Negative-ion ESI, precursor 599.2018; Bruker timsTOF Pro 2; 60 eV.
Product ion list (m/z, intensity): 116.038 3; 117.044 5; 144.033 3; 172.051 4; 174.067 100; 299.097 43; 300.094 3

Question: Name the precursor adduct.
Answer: [2M-H]-
Question: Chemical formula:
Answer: C15H16N4OS
Question: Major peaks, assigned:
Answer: 299.097 C15H15N4OS-, 174.067 C9H8N3O-, 117.044 C7H5N2-
Question: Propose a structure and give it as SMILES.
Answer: c1cc2[nH]cnc2cc1C(=O)N(C)Cc1cnc(CC)s1
